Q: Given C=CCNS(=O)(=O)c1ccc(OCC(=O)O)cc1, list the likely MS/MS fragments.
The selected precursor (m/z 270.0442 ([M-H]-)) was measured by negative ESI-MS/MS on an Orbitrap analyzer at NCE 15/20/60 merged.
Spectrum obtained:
<mz_array>63.9620 92.0264 93.0341 107.0372 108.0213 155.9883 212.0383 270.0440</mz_array>
<intensity_array>3 6 46 12 16 2 100 4</intensity_array>
<annotation>"O2S-" "C6H4O-" "C6H5O-" "" "" "C6H4O3S-" "C9H10NO3S-" "C11H12NO5S-"</annotation>
